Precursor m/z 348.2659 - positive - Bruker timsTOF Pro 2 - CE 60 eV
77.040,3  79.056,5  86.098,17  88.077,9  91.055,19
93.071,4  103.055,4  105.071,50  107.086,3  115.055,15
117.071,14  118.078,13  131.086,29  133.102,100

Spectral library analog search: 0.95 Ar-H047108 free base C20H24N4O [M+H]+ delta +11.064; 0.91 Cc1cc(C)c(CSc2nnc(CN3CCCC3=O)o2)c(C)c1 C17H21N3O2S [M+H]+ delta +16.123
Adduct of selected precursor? [M+H]+
State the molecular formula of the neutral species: C20H33N3O2
Label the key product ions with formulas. 133.102 C10H13+, 131.086 C10H11+, 118.078 C9H10+, 117.071 C9H9+, 115.055 C9H7+, 105.071 C8H9+, 91.055 C7H7+, 86.098 C5H12N+
Characteristic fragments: 91.055 = benzyl/tropylium
Groups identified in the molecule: tertiary amine; urea; benzene ring; morpholine
Annotation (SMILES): CCC(C)(CNC(=O)NC(C)c1cc(C)ccc1C)N1CCOCC1
